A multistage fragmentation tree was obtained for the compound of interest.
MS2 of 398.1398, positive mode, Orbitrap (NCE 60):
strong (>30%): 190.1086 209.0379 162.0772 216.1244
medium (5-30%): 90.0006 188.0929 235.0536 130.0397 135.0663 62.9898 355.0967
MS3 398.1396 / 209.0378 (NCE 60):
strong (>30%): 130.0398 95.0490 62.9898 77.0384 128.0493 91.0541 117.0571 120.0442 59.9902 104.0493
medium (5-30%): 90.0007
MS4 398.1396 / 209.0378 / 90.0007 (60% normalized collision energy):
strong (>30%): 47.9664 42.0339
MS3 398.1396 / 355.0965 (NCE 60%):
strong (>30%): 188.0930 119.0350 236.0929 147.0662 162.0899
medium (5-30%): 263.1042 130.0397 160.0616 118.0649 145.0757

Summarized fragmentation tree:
C18H20N7O2S+, minus C9H11N5 gives C9H9N2O2S+
C18H20N7O2S+, minus C2H5N gives C16H15N6O2S+
1. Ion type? [M+H]+
2. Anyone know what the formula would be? C18H19N7O2S
3. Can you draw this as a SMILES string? CCn1cnc2c(N3CCN(C4=NS(=O)(=O)c5ccccc54)CC3)ncnc21
